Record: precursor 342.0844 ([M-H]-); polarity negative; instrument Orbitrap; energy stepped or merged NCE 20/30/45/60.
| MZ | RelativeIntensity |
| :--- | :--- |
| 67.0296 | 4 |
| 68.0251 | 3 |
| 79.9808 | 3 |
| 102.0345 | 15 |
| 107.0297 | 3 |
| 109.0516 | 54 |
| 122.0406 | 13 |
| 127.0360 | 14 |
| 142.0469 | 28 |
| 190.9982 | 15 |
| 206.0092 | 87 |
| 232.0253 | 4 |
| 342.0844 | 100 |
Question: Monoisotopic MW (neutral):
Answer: 343.0915
Question: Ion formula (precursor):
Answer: C13H14F2N5O2S-
Question: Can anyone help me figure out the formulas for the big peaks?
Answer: 232.0253 C9H8F2NO2S-, 206.0092 C7H6F2NO2S-, 190.9982 C7H5F2O2S-, 127.0360 C7H5F2-, 109.0516 C4H5N4-
Question: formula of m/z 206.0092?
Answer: C7H6F2NO2S-
Question: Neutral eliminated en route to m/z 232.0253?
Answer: C4H6N4
Question: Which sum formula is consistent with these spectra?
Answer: C13H15F2N5O2S
Question: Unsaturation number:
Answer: 8
Question: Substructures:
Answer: aniline nitrogen, sulfonamide, benzene ring, piperazine
Question: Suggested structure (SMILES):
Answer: O=S(=O)(c1cccc(C(F)F)c1)N1CCN(c2ncn[nH]2)CC1
